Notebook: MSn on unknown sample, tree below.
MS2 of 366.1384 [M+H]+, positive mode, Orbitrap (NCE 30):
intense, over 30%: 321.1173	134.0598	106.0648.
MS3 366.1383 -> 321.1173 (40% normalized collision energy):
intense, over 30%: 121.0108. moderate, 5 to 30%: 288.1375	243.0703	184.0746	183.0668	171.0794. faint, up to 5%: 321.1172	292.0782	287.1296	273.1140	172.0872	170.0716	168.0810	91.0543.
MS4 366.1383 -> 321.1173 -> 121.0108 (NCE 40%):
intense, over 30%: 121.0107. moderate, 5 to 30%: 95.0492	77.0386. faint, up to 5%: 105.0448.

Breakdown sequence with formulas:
C19H20N5OS+ -(CH3NO)-> C18H17N4S+ -(C11H12N4)-> C7H5S+
FORMULA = C19H19N5OS
SMILES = c1ccccc1C(Sc1nc(N(C)C)c(C#N)c(CC)c1C#N)C(N)=O
